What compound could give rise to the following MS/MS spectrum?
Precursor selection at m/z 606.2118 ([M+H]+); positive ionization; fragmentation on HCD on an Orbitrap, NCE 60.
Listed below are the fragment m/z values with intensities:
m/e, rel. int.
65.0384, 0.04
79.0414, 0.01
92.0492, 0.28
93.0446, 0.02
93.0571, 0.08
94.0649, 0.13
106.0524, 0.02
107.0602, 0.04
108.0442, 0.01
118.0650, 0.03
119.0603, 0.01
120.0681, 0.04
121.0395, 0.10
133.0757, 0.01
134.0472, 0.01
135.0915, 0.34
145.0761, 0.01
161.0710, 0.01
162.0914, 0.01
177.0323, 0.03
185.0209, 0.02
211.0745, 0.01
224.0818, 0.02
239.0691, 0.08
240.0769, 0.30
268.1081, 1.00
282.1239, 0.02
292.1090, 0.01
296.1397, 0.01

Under [M+H]+, neutral M equals 606.2118 - 1.0073 = 605.2045 Da.
There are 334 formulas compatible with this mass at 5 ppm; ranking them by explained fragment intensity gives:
C26H29F2N7O8 -0.1 ppm, 100%
C23H34Cl2FN9O5 +0.2 ppm, 100%
C29H32Cl2F3N7 -0.5 ppm, 100%
C32H27F4N5O3 -0.8 ppm, 100%
Spectrum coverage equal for C32H27F4N5O3 and C26H29F2N7O8. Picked C32H27F4N5O3, -0.8 ppm, RDBE 20.
Proposed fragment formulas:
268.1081 C15H14N3O2+, loss of C17H14F4N2O
240.0769 C13H10N3O2+, loss of C19H18F4N2O
135.0915 C8H11N2+, loss of C24H17F4N3O3
94.0649 C6H8N+, loss of C26H20F4N4O3
92.0492 C6H6N+, loss of C26H22F4N4O3
Which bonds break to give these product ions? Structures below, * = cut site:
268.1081 *c1nc2ncccc2c(=O)n1-c1ccc(OCC)cc1
240.0769 *Oc1ccc(-n2c(*)nc3ncccc3c2=O)cc1
135.0915 *C(C)N(*)Cc1cccnc1
94.0649 *Cc1cccnc1
Spectrum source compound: CCOc1ccc(-n2c(C(C)N(Cc3cccnc3)C(=O)Cc3ccc(F)c(C(F)(F)F)c3)nc3ncccc3c2=O)cc1, C32H27F4N5O3.
Configuration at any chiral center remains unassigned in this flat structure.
